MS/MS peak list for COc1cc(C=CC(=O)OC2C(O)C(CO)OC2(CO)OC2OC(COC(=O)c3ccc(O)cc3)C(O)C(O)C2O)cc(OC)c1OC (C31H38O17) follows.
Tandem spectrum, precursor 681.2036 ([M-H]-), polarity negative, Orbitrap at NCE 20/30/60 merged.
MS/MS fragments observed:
71.013:6% "C3H3O2-"
93.034:50%
136.016:9%
137.024:100% "C7H5O3-"
179.034:19% "C9H7O4-"
223.062:10% "C11H11O5-"
237.077:10% "C12H13O5-"
239.056:18% "C11H11O6-"
263.057:8% "C13H11O6-"
281.067:13% "C13H13O7-"
443.121:20% "C19H23O12-"
681.209:6%
